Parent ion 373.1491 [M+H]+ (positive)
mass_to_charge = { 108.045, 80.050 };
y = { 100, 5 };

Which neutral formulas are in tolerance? C13H29ClN4O2S2 (-0.6 ppm), C16H19F3N4O3 (+2.4 ppm), C21H22ClFN2O (+3.6 ppm), C9H22F2N10S2 (-5.4 ppm), C19H16N8O (-7.7 ppm); 99 CHNOPSFCl formulas within 10 ppm
Which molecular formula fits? C16H19F3N4O3
Which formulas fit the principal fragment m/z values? 108.045 C6H6NO+
Tentative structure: c1ccn(C)c1C(=O)N1CCC(OC)(c2nc(CC(F)(F)F)no2)CC1
Name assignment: 4-methoxy-1-(1-methyl-1H-pyrrole-2-carbonyl)-4-[3-(2,2,2-trifluoroethyl)-1,2,4-oxadiazol-5-yl]piperidine
Instrument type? Bruker timsTOF Pro 2
Which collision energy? 40 eV
CCS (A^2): 185.4
